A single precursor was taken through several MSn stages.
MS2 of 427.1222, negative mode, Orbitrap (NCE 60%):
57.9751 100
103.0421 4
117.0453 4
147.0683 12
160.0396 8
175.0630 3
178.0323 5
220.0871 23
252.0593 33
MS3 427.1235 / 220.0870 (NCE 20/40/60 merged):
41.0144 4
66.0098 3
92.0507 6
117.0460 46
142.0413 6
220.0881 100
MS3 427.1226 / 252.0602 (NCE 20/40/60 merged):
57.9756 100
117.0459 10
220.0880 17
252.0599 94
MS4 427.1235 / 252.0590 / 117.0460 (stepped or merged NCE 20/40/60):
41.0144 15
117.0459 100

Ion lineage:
C24H19N4O2S-, minus C10H9NO2S gives C14H10N3-
C24H19N4O2S-, minus C10H9NO2 gives C14H10N3S-
{"adduct": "[M-H]-", "formula": "C24H20N4O2S", "smiles": "CC(=O)Nc1ccc(C(=O)CSc2nnc(-c3ccccc3)n2-c2ccccc2)cc1"}
